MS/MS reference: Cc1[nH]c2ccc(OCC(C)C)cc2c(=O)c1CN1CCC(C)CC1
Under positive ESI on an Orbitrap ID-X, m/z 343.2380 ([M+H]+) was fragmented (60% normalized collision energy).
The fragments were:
pic 188.0706 / 1.000
pic 100.1120 / 0.208
pic 244.1331 / 0.123
pic 160.0757 / 0.055
